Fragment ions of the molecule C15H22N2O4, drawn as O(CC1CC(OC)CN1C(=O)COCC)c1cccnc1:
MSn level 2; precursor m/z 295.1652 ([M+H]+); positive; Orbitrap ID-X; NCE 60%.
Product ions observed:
+++, over 30%: 59.049 [C3H7O+] 82.065 [C5H8N+] 86.060 [C4H8NO+] 94.065 [C6H8N+] 200.128 [C10H18NO3+]. ++, 5 to 30%: 67.054 [C5H7+] 80.049 [C5H6N+] 96.080 [C6H10N+] 97.064 [C6H9O+] 110.096 [C7H12N+] 126.091 [C7H12NO+] 140.070 [C7H10NO2+].
